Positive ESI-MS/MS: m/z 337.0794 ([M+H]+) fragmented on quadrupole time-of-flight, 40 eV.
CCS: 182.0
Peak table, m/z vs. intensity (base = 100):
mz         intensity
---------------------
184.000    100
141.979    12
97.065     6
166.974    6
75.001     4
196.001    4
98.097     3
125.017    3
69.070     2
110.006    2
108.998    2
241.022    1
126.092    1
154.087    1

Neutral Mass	336.0715
Precursor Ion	C14H17N4O2S2+
Formula	C14H16N4O2S2
Rdbe	9
Smiles	O=C(CNC(=O)C1CCCC1)Nc1nnc(-c2ccsc2)s1
